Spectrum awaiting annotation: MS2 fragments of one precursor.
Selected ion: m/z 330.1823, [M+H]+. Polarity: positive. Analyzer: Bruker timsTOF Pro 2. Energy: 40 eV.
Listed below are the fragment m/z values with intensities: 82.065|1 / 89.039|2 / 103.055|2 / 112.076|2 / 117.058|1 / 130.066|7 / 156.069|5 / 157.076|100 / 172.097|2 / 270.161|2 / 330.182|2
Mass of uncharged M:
329.1739
Which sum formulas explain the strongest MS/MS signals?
157.076 C10H9N2+, 156.069 C10H8N2+, 130.066 C9H8N+
Anyone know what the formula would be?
C18H23N3O3
What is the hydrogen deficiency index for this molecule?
9
Title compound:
methyl 2-hydroxy-2-(1-{[3-(1H-pyrazol-1-yl)phenyl]methyl}piperidin-4-yl)acetate
Which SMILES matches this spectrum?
COC(=O)C(O)C1CCN(Cc2cccc(-n3cccn3)c2)CC1
